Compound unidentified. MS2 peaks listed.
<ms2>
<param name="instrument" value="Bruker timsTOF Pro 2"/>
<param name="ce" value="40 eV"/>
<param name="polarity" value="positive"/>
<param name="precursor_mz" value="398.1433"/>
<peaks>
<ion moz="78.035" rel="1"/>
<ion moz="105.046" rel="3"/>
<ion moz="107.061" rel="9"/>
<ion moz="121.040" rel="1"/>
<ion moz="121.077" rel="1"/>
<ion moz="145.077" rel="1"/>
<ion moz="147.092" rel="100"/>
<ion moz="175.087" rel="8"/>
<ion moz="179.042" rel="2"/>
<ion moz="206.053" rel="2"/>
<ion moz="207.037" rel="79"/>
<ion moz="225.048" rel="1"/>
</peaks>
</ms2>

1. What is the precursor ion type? [M+H]+
2. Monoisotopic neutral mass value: 397.1350
3. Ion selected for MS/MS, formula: C20H18F2N5O2+
4. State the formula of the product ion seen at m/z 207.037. C10H5F2N2O+
5. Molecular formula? C20H17F2N5O2
6. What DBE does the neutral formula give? 14
7. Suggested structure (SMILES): O=C(NC1CCCN(c2cccnc2)C1=O)c1ccn(-c2c(F)cccc2F)n1
